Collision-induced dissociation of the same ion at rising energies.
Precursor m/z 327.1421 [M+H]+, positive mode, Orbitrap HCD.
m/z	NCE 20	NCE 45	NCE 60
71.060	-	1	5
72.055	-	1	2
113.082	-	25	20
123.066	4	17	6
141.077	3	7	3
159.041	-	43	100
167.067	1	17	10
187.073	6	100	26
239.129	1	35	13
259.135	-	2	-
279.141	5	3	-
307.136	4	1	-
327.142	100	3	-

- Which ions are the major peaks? 239.129 C14H15N4+; 187.073 C10H10F3+; 167.067 C10H9F2+; 123.066 C5H7N4+; 113.082 C4H9N4+
- State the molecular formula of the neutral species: C15H17F3N4O
- Structure, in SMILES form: Cc1nc(NC(=O)C(C)(C)c2cccc(C(F)(F)F)c2)nn1C
